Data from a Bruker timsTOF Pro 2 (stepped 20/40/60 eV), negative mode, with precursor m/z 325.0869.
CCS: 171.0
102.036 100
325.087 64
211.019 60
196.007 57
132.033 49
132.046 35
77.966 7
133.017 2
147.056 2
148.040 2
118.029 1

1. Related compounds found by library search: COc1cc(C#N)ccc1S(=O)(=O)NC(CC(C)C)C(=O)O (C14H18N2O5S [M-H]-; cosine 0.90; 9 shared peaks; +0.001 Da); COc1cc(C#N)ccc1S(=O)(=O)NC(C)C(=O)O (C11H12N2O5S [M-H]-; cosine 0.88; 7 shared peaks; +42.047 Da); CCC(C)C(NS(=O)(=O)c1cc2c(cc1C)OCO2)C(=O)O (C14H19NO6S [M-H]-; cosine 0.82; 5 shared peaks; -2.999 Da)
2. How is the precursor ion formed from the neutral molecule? [M-H]-
3. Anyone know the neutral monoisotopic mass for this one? 326.0936
4. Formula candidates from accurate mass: C14H24ClFOS2 (+0.2 ppm), C11H20Cl2F4N2 (+0.6 ppm), C14H18N2O5S (+1.6 ppm), C10H17F2N4O4P (-4.2 ppm), C18H10N6O (+7.9 ppm); 75 CHNOPSFCl formulas within 10 ppm
5. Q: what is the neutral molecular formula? C14H18N2O5S
6. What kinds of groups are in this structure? carboxylic acid; methoxy; nitrile; sulfonamide; benzene ring
7. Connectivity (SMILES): CCC(C)C(NS(=O)(=O)c1ccc(C#N)cc1OC)C(=O)O
